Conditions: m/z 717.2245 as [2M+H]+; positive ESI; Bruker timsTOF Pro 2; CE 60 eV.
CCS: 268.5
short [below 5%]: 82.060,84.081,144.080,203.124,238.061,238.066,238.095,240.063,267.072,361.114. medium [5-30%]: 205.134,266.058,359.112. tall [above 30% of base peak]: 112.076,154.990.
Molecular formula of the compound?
C19H19ClN2O3
MS2 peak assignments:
205.134 C12H17N2O+; 154.990 C7H4ClO2+; 112.076 C6H10NO+
Which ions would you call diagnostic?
84.081 = tetrahydropyridinium (piperidine type)
Equivalents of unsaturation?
11
What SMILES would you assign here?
O=C(Nc1ccccc1)C1CCN(C(=O)c2ccc(O)c(Cl)c2)CC1
